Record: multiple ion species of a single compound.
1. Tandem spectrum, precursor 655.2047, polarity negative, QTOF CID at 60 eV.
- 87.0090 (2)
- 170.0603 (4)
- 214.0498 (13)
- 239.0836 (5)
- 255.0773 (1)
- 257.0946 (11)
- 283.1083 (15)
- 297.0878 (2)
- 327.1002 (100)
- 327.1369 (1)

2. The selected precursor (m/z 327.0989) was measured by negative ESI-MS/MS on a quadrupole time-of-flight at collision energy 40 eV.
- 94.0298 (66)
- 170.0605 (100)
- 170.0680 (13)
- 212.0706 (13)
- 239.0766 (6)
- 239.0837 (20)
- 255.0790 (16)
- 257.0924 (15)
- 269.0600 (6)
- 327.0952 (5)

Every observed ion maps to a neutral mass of 328.1060 from 655.2047 as [2M-H]-, 328.1062 from 327.0989 as [M-H]-.
formula: C17H16N2O5
fragments: from the [2M-H]- precursor, 327.1002 C17H15N2O5-, 283.1083 C16H15N2O3-, 257.0946 C14H13N2O3-, 239.0836 C14H11N2O2-, 214.0498 C12H8NO3-
smiles: O=C(O)C1CN(C(=O)c2ccc(Oc3cccnc3)cc2)CCO1
